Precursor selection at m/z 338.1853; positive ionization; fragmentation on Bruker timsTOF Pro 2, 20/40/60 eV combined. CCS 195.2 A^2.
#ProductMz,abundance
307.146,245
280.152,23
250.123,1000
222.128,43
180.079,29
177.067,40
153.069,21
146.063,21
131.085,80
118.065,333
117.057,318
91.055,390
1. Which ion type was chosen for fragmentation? [M+H]+
2. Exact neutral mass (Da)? 337.1790
3. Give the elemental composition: C20H23N3O2
4. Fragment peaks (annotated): 307.146 C19H19N2O2+, 250.123 C17H16NO+, 118.065 C8H8N+, 117.057 C8H7N+, 91.055 C7H7+
5. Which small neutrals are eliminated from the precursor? CH5N (methylamine) to 307.146
6. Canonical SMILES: c1c(NC2CC(c3ccccc3)C2)cccc1C(=O)NCC(=O)NC
7. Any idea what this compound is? N-methyl-2-({3-[(3-phenylcyclobutyl)amino]phenyl}formamido)acetamide
